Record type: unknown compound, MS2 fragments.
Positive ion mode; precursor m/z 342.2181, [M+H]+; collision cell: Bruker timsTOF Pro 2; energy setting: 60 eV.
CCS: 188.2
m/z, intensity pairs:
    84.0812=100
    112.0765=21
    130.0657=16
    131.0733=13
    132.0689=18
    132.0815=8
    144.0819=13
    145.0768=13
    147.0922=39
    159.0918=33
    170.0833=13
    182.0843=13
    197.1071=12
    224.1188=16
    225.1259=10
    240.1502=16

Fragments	159.0918 C10H11N2+; 147.0922 C9H11N2+; 84.0812 C5H10N+
Formula	C20H27N3O2
Rdbe	9
Groups	amide; benzene ring; indole; piperidine
Smiles	Cn1ccc2ccc(NC(=O)C3CCCN(C(=O)C(C)(C)C)C3)cc21
